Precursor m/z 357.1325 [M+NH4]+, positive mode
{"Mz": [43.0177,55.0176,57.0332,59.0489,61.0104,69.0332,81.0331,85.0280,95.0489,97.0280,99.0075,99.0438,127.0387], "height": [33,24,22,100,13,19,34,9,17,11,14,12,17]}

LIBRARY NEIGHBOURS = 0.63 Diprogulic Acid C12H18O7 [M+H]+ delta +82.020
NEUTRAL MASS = 339.0988
FORMULA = C12H21NO8S
PRECURSOR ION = C12H25N2O8S+
RDBE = 3
NAME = topiramate
SMILES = CC1(C)OC2COC3(COS(N)(=O)=O)OC(C)(C)OC3C2O1
INSTRUMENT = Orbitrap ID-X
COLLISION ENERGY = NCE 60
